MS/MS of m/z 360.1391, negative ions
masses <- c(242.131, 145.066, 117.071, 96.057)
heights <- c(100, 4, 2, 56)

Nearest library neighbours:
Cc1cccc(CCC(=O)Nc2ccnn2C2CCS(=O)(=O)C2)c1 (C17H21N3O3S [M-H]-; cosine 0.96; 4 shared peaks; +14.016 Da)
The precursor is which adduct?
[M-H]-
Candidate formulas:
C18H23N3O3S (+1.0 ppm), C17H26Cl2FN3 (-6.7 ppm), C13H21ClFN7O2 (+9.5 ppm); 76 CHNOPSFCl formulas within 10 ppm
Neutral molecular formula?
C18H23N3O3S
Which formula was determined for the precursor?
C18H22N3O3S-
Best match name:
N-[1-(1,1-dioxo-1lambda6-thiolan-3-yl)-3-methyl-1H-pyrazol-5-yl]-3-(3-methylphenyl)propanamide
Candidate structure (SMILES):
Cc1cccc(CCC(=O)Nc2cc(C)nn2C2CCS(=O)(=O)C2)c1
Which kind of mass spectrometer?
Bruker timsTOF Pro 2
Collision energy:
stepped 20/40/60 eV
CCS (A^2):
189.8
